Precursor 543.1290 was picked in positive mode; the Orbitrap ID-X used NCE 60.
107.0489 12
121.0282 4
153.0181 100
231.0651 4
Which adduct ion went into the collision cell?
[M+H]+
Formulas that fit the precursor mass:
C12H28Cl2F4N8O5S (+0.1 ppm), C30H22O10 (+0.8 ppm), C17H28Cl2N8O6S (-2.3 ppm), C39H20ClF (-3.8 ppm); 337 CHNOPSFCl formulas within 5 ppm
Molecular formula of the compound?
C30H22O10
Anyone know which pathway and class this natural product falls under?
Shikimates and Phenylpropanoids / Flavonoids / Flavanones
In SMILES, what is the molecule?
O=C1c2c(O)cc(O)cc2OC(c2ccc(O)cc2)C1C1C(=O)c2c(O)cc(O)cc2OC1c1ccc(O)cc1
source_family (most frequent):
Thymelaeaceae
